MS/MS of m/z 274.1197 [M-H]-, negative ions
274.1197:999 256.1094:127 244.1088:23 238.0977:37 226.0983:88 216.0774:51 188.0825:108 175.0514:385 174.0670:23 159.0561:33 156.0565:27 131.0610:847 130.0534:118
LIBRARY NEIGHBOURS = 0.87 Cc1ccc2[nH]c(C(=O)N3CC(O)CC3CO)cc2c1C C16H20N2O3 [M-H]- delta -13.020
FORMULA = C14H17N3O3
NEUTRAL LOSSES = H2O (water) to 256.1094
NAME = (3R,5S)-5-(hydroxymethyl)-1-(5-methyl-2H-indazole-7-carbonyl)pyrrolidin-3-ol
SMILES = Cc1cc(C(=O)N2CC(O)CC2CO)c2n[nH]cc2c1
INSTRUMENT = Bruker timsTOF Pro 2
COLLISION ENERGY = 20/40/60 eV combined
CCS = 163.4
